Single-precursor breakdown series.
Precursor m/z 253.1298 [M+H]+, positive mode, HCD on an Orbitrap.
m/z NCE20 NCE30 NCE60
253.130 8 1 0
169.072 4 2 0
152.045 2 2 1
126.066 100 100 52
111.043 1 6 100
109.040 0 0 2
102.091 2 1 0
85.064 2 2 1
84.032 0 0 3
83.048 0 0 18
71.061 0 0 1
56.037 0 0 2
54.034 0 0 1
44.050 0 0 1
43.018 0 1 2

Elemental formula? C11H16N4O3. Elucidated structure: N(C(=O)Nc1ncncc1OC)C1(C)CCOC1.
